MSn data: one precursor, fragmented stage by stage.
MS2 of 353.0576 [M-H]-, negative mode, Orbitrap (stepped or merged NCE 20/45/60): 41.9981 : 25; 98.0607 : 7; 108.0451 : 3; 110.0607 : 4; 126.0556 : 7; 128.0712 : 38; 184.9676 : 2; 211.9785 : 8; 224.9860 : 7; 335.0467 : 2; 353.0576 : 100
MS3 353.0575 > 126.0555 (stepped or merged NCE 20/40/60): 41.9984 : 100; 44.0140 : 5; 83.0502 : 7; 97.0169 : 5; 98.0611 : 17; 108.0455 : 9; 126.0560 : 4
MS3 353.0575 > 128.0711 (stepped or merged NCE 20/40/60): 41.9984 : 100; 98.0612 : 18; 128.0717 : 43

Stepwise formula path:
C15H15Cl2N4O2- -(C9H7Cl2N3)-> C6H8NO2-
C15H15Cl2N4O2- -(C9H5Cl2N3)-> C6H10NO2-
Question: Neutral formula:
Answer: C15H16Cl2N4O2
Question: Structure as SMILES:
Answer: NC(=O)C1(CNc2cnc3cc(Cl)c(Cl)cc3n2)CCOCC1
